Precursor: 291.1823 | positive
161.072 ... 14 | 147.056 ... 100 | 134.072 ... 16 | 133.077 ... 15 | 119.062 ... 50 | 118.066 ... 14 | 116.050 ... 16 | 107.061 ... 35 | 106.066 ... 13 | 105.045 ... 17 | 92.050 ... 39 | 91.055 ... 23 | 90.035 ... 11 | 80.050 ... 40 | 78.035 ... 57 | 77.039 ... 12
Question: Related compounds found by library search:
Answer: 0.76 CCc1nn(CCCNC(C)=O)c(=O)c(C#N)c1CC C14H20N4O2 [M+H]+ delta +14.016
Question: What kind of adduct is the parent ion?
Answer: [M+H]+
Question: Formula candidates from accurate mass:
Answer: C8H22N10S (+0.2 ppm), C15H22N4O2 (+2.6 ppm), C10H22F4N4O (+7.1 ppm), C8H19FN10O (+7.9 ppm), C12H26N4O2S (-9.0 ppm); 12 CHNOPSFCl formulas within 10 ppm
Question: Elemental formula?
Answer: C15H22N4O2
Question: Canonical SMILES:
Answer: CCc1nn(CC(=O)N(CC)CC)c(=O)c(C#N)c1CC
Question: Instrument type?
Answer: Bruker timsTOF Pro 2
Question: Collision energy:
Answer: 60 eV
Question: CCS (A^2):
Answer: 170.9
